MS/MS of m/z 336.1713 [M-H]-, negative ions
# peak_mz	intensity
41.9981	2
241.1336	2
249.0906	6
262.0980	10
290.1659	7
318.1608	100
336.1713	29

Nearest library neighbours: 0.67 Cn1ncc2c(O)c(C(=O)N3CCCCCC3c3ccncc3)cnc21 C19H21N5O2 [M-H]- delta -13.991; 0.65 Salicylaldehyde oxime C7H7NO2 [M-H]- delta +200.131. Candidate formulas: C20H23N3O2 (-1.3 ppm), C13H23N9S (-3.4 ppm), C13H28FN5S2 (+4.6 ppm); 15 CHNOPSFCl formulas within 5 ppm. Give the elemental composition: C20H23N3O2. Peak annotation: 318.1608 C20H20N3O-, 290.1659 C19H20N3-, 262.0980 C16H12N3O-. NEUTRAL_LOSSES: H2O (water) to 318.1608. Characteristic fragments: 41.9981 = cyanate. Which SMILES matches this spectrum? [nH]1c(C2CC2)ccc(C(=O)N2CCCCCC2c2ccncc2)c1=O. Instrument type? Orbitrap ID-X. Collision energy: NCE 30.
